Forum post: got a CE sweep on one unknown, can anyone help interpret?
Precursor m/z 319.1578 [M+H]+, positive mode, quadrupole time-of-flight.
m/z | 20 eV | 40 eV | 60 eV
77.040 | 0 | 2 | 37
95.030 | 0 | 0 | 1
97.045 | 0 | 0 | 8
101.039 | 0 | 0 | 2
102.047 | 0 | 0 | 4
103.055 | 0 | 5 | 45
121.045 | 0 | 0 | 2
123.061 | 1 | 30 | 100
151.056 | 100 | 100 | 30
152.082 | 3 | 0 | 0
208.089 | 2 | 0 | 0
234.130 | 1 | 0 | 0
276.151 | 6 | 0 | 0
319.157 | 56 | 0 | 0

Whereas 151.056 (C9H8FO+) is the most intense fragment under gentle conditions, 123.061 (C8H8F+) prevails under harsh ones.
FRAGMENTS: 151.056 C9H8FO+, 123.061 C8H8F+
FORMULA: C16H19FN4O2
SMILES: Cc1cc(C(=O)N2CCCC(c3nnc(N)o3)C2)cc(C)c1F
